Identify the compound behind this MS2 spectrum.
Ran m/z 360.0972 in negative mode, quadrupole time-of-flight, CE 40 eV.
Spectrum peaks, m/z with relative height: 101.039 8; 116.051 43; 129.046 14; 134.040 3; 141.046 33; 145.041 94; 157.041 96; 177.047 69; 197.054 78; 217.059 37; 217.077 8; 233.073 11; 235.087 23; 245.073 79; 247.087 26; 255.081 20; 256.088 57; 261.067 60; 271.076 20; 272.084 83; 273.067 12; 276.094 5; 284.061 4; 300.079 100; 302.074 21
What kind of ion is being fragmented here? [M-H]-
Exact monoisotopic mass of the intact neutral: 361.1038
Annotated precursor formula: C18H13F3N3O2-
Key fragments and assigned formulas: 300.079 C18H10N3O2-; 245.073 C16H9N2O-; 197.054 C9H7F2N2O-; 157.041 C9H5N2O-; 145.041 C8H5N2O-
Looking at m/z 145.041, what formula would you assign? C8H5N2O-
The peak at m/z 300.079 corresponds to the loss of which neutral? F3H3
Formula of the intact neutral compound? C18H14F3N3O2
Count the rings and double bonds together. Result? 12
functional_groups: amide; benzene ring; indole; trifluoromethyl
Q: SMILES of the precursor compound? O=C(Nc1ccccc1C(=O)NCC(F)(F)F)c1ccc2cc[nH]c2c1
